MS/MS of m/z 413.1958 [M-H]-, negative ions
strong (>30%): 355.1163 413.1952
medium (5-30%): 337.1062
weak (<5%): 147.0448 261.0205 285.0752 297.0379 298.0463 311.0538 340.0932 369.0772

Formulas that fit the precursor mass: C16H33F2N4O2PS (+0.2 ppm), C24H30O6 (-2.8 ppm), C15H32FN4O6P (-3.1 ppm), C12H28ClF5N8 (-3.6 ppm), C20H34N2O3S2 (+4.8 ppm); 52 CHNOPSFCl formulas within 5 ppm. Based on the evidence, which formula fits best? C24H30O6. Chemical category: Benzopyrans / 1-benzopyrans. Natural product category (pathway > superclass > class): Polyketides / Phloroglucinols / Dimeric phloroglucinols. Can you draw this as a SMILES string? CC(C)C(=O)c1c(O)cc(O)c2c1OC1=C(C(=O)C(C)(C)C(=O)C1(C)C)C2C(C)C. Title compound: Myrtucommulone B. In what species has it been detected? Myrtus communis. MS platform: Orbitrap ID-X. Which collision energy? NCE 20/45/60 merged.
